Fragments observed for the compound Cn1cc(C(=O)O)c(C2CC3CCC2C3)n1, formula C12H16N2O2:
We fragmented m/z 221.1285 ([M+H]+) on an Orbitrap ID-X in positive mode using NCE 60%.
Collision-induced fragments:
big peaks (>30%):
95.0852 [C7H11+]; 67.0539 [C5H7+]
mid-size peaks (5-30%):
139.0499 [C6H7N2O2+]; 135.0550 [C7H7N2O+]; 123.0549 [C6H7N2O+]; 93.0695 [C7H9+]; 91.0539; 83.0600 [C4H7N2+]; 65.0383 [C5H5+]; 55.0540 [C4H7+]
small peaks (<5%):
221.1284 [C12H17N2O2+]; 185.1070 [C12H13N2+]; 147.0549 [C8H7N2O+]; 133.0758 [C8H9N2+]; 111.0549 [C5H7N2O+]; 109.0756 [C6H9N2+]; 81.0695 [C6H9+]; 70.0284; 42.0337; 41.0384 [C3H5+]
